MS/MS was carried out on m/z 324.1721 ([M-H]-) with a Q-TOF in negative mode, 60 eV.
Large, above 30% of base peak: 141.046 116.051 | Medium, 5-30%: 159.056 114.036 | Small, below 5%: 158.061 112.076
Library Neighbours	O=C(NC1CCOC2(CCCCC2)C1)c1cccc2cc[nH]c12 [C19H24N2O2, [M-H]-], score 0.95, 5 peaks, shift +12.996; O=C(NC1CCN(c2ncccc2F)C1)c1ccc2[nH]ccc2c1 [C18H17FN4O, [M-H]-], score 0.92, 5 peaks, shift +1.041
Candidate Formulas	C19H23N3O2 (+1.1 ppm), C9H24FN9OS (-4.5 ppm), C14H23F4N3O (+5.1 ppm), C17H22F3N3 (+8.6 ppm); 28 CHNOPSFCl formulas within 10 ppm
Formula	C19H23N3O2
Fragments	159.056 C9H7N2O-; 158.061 C10H8NO-; 141.046 C9H5N2-; 116.051 C8H6N-; 114.036 C8H4N-; 112.076 C6H10NO-
Rdbe	10
Smiles	O=C(C1CCCC1)N1CCC(NC(=O)c2cccc3cc[nH]c23)C1
